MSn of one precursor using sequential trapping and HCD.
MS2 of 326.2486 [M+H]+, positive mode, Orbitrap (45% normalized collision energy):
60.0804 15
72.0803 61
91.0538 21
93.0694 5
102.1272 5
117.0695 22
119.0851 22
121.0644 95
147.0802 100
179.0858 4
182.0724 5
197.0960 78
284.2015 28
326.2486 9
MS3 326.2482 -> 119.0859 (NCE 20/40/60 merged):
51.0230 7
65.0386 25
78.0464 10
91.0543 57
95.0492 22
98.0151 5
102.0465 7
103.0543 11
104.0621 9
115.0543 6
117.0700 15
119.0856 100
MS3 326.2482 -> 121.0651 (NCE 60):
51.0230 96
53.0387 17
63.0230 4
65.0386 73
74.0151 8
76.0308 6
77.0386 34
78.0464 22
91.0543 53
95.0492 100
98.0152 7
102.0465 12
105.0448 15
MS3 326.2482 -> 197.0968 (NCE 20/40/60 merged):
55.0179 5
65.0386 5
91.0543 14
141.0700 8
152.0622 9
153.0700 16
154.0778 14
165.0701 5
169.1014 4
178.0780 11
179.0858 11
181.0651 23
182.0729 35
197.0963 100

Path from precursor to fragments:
C22H32NO+ -(C13H21NO)-> C9H11+
C22H32NO+ -(C14H23N)-> C8H9O+
C22H32NO+ -(C8H19N)-> C14H13O+
Q: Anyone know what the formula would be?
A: C22H31NO
Q: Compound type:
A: Diphenylmethanes
Q: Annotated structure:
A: Cc1ccc(O)c(C(CCN(C(C)C)C(C)C)c2ccccc2)c1
Q: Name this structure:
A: tolterodine
